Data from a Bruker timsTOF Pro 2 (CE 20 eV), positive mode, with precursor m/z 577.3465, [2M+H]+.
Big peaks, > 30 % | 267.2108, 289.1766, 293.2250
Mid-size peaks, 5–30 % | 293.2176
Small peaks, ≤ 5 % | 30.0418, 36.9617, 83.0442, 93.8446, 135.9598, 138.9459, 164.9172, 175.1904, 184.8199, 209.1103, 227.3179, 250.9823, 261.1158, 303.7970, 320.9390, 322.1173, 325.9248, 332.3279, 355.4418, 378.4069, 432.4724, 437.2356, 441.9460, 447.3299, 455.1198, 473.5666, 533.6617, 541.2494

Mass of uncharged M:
288.1699
Which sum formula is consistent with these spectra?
C14H20N6O
Fragment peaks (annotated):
289.1766 C14H21N6O+
Resolved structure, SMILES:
CC(C)n1cnnc1C1CCN(C(=O)c2cn[nH]c2)CC1
